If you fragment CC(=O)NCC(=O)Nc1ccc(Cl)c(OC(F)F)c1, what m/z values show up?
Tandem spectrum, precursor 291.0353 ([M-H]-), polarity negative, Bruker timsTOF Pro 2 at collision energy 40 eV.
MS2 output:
intense [above 30% of base peak] at m/z 192.003 [C7H5ClF2NO-]; 249.026 [C9H8ClF2N2O2-]; 123.996 [C6H3ClN-].
moderate [5-30%] at m/z 171.997 [C7H4ClFNO-]; 199.028 [C8H8ClN2O2-]; 142.006 [C6H5ClNO-]; 229.018 [C9H7ClFN2O2-].
faint [below 5%] at m/z 98.025 [C4H4NO2-]; 88.019 [C6H2N-].
CCS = 161.2
